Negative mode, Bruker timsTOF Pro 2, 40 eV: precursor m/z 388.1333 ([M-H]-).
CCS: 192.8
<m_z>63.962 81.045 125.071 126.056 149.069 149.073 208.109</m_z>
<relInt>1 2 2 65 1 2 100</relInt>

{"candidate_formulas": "C19H23N3O4S (-0.9 ppm), C15H30F2NO2PS2 (-4.6 ppm), C12H17F2N9O4 (+8.8 ppm); 112 CHNOPSFCl formulas within 10 ppm", "formula": "C19H23N3O4S", "smiles": "c1(C2CCC(CNS(=O)(=O)C3Cc4ccccc4C3)O2)nc(C2CC2)no1"}
